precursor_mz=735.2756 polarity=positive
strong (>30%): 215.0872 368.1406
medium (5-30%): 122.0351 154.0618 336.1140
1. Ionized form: [2M+H]+
2. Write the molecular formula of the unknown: C20H18FN3O3
3. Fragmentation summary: 368.1406 C20H19FN3O3+, 336.1140 C19H15FN3O2+, 122.0351 C5H4N3O+
4. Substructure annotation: ester, methoxy, benzene ring, aryl fluoride
5. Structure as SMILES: COC(=O)c1ccc(NC(C)c2ccc(Oc3ccccc3)c(F)c2)nn1
6. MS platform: Bruker timsTOF Pro 2
7. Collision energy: stepped 20/40/60 eV
8. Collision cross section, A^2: 263.9
